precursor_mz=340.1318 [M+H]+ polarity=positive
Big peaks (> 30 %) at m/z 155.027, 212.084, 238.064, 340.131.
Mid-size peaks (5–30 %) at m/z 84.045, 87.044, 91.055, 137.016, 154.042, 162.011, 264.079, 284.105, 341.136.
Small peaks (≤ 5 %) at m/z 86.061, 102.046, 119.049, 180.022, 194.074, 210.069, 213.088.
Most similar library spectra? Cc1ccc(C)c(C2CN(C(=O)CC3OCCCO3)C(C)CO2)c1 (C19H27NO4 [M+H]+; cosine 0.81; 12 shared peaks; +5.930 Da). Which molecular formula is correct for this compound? C17H22ClNO4. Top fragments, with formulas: 238.064 C12H13ClNO2+, 212.084 C11H15ClNO+, 155.027 C8H8ClO+. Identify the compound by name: 1-[2-(2-chlorophenyl)-5-methylmorpholin-4-yl]-2-(1,3-dioxan-2-yl)ethan-1-one. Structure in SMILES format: CC1COC(c2ccccc2Cl)CN1C(=O)CC1OCCCO1. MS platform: Bruker timsTOF Pro 2. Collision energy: 20/40/60 eV combined. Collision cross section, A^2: 170.8.
